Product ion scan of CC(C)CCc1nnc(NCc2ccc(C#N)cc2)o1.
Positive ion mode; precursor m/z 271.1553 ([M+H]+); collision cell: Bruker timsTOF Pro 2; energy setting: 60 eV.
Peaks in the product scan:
{"ms2": [[80.0506, 2.4], [89.0393, 100.0], [90.0344, 6.9], [116.0499, 88.3]]}
CCS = 174.8
